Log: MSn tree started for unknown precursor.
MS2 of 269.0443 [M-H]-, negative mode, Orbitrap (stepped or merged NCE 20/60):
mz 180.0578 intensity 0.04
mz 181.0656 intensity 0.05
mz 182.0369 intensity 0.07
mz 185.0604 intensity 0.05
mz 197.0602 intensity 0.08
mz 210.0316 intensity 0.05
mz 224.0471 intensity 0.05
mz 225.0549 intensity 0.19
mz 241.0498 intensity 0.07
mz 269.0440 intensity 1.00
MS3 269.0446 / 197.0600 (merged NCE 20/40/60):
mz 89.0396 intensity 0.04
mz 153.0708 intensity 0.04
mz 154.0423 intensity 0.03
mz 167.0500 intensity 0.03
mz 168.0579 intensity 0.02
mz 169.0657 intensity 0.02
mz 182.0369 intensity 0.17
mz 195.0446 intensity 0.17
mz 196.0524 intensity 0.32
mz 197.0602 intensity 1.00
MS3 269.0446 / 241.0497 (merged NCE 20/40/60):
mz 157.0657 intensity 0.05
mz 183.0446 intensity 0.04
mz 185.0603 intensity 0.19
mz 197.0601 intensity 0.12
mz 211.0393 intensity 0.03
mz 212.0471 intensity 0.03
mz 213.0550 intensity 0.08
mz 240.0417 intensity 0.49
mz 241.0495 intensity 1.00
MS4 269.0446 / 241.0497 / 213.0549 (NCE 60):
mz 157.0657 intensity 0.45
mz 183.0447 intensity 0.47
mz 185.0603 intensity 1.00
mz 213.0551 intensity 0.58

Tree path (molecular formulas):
C15H9O5-, minus C2O3 gives C13H9O2-
C15H9O5-, minus CO gives C14H9O4-, minus CO gives C13H9O3-
Identify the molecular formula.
C15H10O5
NP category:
Polyketides; Polycyclic aromatic polyketides
Annotated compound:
emodin
Translate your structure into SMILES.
Cc1cc(O)c2c(c1)C(=O)c1cc(O)cc(O)c1C2=O
